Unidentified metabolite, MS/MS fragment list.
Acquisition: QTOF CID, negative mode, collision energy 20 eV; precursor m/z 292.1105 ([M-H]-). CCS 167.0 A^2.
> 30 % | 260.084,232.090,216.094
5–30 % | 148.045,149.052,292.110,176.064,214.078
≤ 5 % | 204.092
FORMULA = C14H16FN3O3
SMILES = COC(=O)C1CC(O)CN1Cc1nc2c(F)cccc2[nH]1
